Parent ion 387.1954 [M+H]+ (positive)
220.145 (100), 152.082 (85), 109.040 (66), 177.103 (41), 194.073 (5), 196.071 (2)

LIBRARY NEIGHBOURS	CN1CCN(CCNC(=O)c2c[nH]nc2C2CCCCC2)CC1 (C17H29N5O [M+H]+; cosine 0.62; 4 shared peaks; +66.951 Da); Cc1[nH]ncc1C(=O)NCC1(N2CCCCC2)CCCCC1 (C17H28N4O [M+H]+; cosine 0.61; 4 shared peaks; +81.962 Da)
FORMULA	C21H27ClN4O
FRAGMENTS	220.145 C12H18N3O+, 194.073 C11H13ClN+, 177.103 C10H13N2O+, 152.082 C7H10N3O+, 109.040 C5H5N2O+
RDBE	10
SMILES	Cc1c(C(=O)NCCN2CCc3c(Cl)cccc3C2)cnn1C1CCCC1
INSTRUMENT	Bruker timsTOF Pro 2
COLLISION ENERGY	40 eV
CCS	201.4
